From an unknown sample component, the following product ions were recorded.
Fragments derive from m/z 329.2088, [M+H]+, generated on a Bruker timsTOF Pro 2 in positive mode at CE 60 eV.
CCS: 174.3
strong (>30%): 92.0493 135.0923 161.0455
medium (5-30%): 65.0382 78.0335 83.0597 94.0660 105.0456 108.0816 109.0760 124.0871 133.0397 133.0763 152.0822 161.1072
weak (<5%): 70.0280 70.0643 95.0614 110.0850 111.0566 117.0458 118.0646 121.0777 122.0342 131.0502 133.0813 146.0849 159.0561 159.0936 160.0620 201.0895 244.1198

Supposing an [M+H]+ ion, M works out to 329.2088 - 1.0073 = 328.2015 Da.
Even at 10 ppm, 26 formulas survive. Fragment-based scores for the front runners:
C17H24N6O +1.1 ppm, 100%
C14H25FN6O2 -2.4 ppm, 82%
C17H29FN2OS +9.3 ppm, 88%
Peak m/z 152.0822 is consistent with C7H10N3O+, a subformula of C17H24N6O but not of C17H29FN2OS.
With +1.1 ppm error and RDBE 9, C17H24N6O fits the fragments better than the alternatives.
My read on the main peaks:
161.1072 C10H13N2+, loss of C7H12N4O
152.0822 C7H10N3O+, loss of C10H15N3
135.0923 C8H11N2+, loss of C9H14N4O
133.0763 C8H9N2+, loss of C9H16N4O
133.0397 C7H5N2O+, loss of C10H20N4
109.0760 C6H9N2+, loss of C11H16N4O
105.0456 C6H5N2+, loss of C11H20N4O
92.0493 C6H6N+, loss of C11H19N5O
78.0335 C5H4N+, loss of C12H21N5O
Verdict: Cc1ccnc(N2CCN(C(=O)Nc3c(C)nn(C)c3C)CC2)c1 (formula C17H24N6O).
